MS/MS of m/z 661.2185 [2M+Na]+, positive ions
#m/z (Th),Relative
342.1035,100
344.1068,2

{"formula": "C13H16F3N3O3", "instrument": "Bruker timsTOF Pro 2", "collision_energy": "40 eV", "ccs": "245.3"}
